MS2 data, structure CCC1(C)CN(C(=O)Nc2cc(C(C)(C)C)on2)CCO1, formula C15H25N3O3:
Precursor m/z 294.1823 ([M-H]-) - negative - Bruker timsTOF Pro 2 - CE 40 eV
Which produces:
- 196.108 (100)
- 138.079 (78)
- 124.075 (36)
- 139.086 (8)
- 264.133 (6)
- 294.179 (5)
- 98.096 (4)
- 163.110 (4)
- 178.100 (3)
- 82.017 (3)
- 197.117 (3)
- 81.009 (2)
